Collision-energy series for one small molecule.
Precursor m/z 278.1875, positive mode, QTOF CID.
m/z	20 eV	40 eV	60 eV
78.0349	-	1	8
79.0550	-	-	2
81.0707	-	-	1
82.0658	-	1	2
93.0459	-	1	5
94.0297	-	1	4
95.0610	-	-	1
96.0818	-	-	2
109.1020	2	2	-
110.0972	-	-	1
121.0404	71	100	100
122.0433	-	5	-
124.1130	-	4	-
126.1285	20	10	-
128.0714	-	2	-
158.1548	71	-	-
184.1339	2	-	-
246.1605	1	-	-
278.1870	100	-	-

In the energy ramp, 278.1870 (C15H24N3O2+) starts as the base peak and 121.0404 (C6H5N2O+) ends as it.
Adduct: [M+H]+
Fragments: 158.1548 C9H20NO+, 126.1285 C8H16N+, 121.0404 C6H5N2O+
Formula: C15H23N3O2
Smiles: CCCC1(COC)CCCN1C(=O)Nc1cccnc1
